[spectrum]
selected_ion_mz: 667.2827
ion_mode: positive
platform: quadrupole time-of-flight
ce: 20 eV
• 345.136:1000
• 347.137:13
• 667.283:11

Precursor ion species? [2M+Na]+
Which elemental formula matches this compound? C15H22N4O2S
From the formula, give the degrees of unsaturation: 7
